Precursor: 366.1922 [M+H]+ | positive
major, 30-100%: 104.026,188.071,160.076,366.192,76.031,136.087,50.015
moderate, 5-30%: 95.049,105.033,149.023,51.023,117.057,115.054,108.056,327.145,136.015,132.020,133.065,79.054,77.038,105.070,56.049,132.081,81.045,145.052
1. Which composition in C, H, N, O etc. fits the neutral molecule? C20H23N5O2
2. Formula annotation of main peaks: 188.071 C11H10NO2+, 160.076 C10H10NO+, 136.087 C7H10N3+, 104.026 C7H4O+, 76.031 C6H4+
3. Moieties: amide, benzene ring
4. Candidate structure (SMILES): O=C(NC1CC1)c1ccc(C(=O)N2CCCN(c3cccnn3)CC2)cc1
5. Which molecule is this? N-cyclopropyl-4-[4-(pyridazin-3-yl)-1,4-diazepane-1-carbonyl]benzamide
6. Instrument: Orbitrap ID-X, MSn scans merged into one pseudo-MS2
7. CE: NCE 20/40/45/60 merged
